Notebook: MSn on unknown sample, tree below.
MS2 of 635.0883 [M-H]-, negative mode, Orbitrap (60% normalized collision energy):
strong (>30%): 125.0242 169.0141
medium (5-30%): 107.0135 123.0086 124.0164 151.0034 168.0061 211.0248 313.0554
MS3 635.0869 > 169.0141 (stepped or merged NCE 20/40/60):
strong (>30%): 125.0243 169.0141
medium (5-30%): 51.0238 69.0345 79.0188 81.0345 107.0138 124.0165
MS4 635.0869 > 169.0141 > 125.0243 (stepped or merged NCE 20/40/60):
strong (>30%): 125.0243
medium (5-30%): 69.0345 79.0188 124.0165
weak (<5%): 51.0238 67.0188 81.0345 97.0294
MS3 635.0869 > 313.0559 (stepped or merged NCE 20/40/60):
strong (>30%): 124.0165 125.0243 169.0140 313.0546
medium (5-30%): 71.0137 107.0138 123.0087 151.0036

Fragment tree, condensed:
C27H23O18- -(C20H18O13)-> C7H5O5- -(CO2)-> C6H5O3-
C27H23O18- -(C14H10O9)-> C13H13O9-
Formula: C27H24O18
Class: Phenylpropanoids and polyketides / Tannins
Np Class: Shikimates and Phenylpropanoids; Phenolic acids (C6-C1)
Smiles: O=C(OCC1OC(OC(=O)c2cc(O)c(O)c(O)c2)C(OC(=O)c2cc(O)c(O)c(O)c2)C(O)C1O)c1cc(O)c(O)c(O)c1
Name: 1,2,6-Trigalloylglucose
